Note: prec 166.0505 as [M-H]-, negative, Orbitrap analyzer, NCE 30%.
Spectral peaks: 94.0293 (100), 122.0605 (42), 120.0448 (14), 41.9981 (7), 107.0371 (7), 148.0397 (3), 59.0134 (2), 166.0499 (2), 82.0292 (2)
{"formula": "C8H9NO3", "rdbe": "5", "groups": "carboxylic acid; pyridine", "smiles": "O=C(O)CCc1ccc(=O)[nH]c1"}
